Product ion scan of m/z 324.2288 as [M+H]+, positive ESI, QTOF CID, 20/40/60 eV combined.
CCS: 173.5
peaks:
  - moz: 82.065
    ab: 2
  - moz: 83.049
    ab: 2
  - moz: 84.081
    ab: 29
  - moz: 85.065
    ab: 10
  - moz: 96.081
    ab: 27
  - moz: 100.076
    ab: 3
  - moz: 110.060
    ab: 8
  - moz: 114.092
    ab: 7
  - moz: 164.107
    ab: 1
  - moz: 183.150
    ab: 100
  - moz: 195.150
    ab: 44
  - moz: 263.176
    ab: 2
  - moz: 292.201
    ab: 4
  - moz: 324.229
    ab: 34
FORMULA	C17H29N3O3
NAME	1'-(4-methoxypiperidine-4-carbonyl)-[1,3'-bipiperidin]-2-one
SMILES	COC1(C(=O)N2CCCC(N3CCCCC3=O)C2)CCNCC1
